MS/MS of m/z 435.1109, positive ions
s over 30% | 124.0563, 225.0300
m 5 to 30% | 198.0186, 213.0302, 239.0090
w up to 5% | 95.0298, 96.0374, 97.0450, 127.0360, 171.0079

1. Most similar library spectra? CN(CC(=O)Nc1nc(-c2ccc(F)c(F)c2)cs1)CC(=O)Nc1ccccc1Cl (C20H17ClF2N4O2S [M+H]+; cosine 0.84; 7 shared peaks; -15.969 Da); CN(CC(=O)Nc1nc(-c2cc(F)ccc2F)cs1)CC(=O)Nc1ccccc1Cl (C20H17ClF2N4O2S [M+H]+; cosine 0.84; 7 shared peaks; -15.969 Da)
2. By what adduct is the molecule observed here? [M+H]+
3. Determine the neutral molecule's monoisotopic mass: 434.1024
4. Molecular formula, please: C20H17F3N4O2S
5. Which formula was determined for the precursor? C20H18F3N4O2S+
6. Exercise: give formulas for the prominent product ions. 239.0090 C10H5F2N2OS+; 198.0186 C9H6F2NS+
7. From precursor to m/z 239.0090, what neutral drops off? C10H13FN2O
8. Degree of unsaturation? 13
9. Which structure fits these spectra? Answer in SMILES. CN(CC(=O)Nc1cccc(F)c1)CC(=O)Nc1nc(-c2cc(F)ccc2F)cs1
10. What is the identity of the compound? N-[4-(2,5-difluorophenyl)-1,3-thiazol-2-yl]-2-({[(3-fluorophenyl)carbamoyl]methyl}(methyl)amino)acetamide
11. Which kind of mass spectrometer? Bruker timsTOF Pro 2
12. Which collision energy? 60 eV
13. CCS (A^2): 199.7
